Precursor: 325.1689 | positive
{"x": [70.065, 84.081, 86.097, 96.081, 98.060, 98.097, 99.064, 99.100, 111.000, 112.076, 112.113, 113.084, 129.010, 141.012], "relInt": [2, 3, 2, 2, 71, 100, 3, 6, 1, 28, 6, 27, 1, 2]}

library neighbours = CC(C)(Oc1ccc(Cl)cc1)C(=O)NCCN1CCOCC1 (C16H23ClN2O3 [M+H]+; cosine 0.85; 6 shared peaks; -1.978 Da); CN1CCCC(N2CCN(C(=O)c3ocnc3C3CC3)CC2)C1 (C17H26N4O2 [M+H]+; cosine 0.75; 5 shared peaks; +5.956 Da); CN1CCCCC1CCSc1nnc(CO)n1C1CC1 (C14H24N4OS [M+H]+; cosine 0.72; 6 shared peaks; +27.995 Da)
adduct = [M+H]+
neutral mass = 324.1605
formula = C17H25ClN2O2
fragments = 113.084 C6H11NO+; 112.113 C7H14N+; 112.076 C6H10NO+; 98.097 C6H12N+; 98.060 C5H8NO+
diagnostic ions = 84.081 = tetrahydropyridinium (piperidine type)
groups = amide, tertiary amine, benzene ring, piperidine, aryl chloride
smiles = CC(C)(Oc1ccc(Cl)cc1)C(=O)NCCN1CCCCC1
name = 2-(4-chlorophenoxy)-2-methyl-N-[2-(piperidin-1-yl)ethyl]propanamide
instrument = Bruker timsTOF Pro 2
collision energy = 60 eV
ccs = 181.8
